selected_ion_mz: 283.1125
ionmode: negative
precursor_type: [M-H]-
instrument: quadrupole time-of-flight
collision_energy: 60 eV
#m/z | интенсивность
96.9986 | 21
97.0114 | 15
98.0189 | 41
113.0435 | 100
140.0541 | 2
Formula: C13H20N2O3S
Rdbe: 5
Smiles: CCCN(CC(=O)O)C(=O)c1scnc1C(C)(C)C
Name: 2-[1-(4-tert-butyl-1,3-thiazol-5-yl)-N-propylformamido]acetic acid
